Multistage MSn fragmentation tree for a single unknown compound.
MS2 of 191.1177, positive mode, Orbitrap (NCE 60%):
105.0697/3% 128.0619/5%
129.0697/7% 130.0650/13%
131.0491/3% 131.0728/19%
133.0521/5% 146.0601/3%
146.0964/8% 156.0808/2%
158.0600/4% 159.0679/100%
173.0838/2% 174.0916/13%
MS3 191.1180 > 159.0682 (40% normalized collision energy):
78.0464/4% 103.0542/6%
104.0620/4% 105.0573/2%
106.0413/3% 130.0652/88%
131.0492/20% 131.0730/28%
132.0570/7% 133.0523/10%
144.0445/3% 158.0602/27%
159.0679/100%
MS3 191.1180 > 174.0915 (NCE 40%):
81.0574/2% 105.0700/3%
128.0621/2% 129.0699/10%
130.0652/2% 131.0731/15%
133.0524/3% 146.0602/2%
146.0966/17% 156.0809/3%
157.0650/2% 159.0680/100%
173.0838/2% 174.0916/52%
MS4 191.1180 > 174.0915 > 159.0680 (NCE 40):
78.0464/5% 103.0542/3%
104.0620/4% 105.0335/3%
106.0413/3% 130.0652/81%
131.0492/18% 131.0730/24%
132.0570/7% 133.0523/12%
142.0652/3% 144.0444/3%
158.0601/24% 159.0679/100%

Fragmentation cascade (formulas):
C11H15N2O+ -(CH6N)-> C10H9NO+
C11H15N2O+ -(H3N)-> C11H12NO+ -(CH3)-> C10H9NO+
The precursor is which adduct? [M+H]+. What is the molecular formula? C11H14N2O. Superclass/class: Organoheterocyclic compounds > Indoles and derivatives > Tryptamines and derivatives. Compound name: 2-Methyl-5-hydroxytryptamine. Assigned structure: Cc1[nH]c2ccc(O)cc2c1CCN.
